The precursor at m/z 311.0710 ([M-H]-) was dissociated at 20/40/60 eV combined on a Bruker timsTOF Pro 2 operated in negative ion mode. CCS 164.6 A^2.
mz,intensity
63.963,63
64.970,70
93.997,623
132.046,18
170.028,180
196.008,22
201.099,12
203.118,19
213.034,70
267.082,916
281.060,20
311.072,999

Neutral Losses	CO2 (carbon dioxide) to 267.082
Formula	C13H16N2O5S
Rdbe	7
Smiles	CNS(=O)(=O)c1cccc(C(=O)N2CCC(C(=O)O)C2)c1
